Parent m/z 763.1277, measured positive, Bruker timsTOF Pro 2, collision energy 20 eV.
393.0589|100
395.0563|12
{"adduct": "[2M+Na]+", "neutral_mass": "370.0696", "formula": "C17H14ClF3N2O2"}
